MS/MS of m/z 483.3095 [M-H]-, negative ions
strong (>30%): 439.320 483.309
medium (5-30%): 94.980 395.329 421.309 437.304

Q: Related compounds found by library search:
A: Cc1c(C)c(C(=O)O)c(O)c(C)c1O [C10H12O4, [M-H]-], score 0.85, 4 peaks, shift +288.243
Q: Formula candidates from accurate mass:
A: C18H42ClFN10O2 (+0.6 ppm), C23H47ClF2N4S (-2.1 ppm), C30H44O5 (-4.3 ppm), C21H46FN4O5P (-4.6 ppm); 46 CHNOPSFCl formulas within 5 ppm
Q: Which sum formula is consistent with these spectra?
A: C30H44O5
Q: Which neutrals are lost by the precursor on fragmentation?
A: CO2 (carbon dioxide) to 439.320, CH2O2 (formic acid (or H2O + CO)) to 437.304
Q: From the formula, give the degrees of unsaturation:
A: 9
Q: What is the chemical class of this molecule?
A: Prenol lipids / Triterpenoids
Q: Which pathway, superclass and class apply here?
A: Terpenoids / Triterpenoids / Lupane triterpenoids
Q: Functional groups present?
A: carboxylic acid, ketone, steroid-type tetracycle
Q: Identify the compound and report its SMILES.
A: C=C(C)C1CCC2(C(=O)O)CCC3(C(=O)O)C(CCC4C5(C)CCC(=O)C(C)(C)C5CCC43C)C12
Q: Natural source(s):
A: Heteropanax fragrans, Gouania microcarpa
Q: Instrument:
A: Orbitrap ID-X
Q: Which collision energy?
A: stepped or merged NCE 20/45/60
